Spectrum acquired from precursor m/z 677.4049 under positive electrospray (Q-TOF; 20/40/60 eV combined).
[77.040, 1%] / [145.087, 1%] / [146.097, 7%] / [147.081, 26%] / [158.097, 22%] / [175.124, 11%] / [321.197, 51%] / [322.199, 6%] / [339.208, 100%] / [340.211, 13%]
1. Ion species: [2M+H]+
2. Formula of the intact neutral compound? C21H26N2O2
3. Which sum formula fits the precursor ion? C42H53N4O4+
4. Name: 1-[4-(propan-2-yl)benzoyl]-4-[(pyridin-2-yl)methyl]piperidin-4-ol
5. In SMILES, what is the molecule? CC(C)c1ccc(C(=O)N2CCC(O)(Cc3ccccn3)CC2)cc1
